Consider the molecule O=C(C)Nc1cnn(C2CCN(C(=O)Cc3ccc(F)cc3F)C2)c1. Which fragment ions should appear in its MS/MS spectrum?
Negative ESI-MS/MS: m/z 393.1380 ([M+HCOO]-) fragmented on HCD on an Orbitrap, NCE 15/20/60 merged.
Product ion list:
**high** 44.9976, 347.1323
**mid** 124.0508, 193.1086
**low** 108.0196, 123.0431
